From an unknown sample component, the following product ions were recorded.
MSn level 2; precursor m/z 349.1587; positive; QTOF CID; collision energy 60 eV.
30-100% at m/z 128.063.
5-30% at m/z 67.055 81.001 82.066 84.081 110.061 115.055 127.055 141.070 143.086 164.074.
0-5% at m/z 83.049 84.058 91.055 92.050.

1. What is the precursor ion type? [M+H]+
2. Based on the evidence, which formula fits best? C18H24N2O3S
3. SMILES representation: CS(=O)(=O)CC1CCN(C(=O)NCC2C3Cc4ccccc4C23)C1
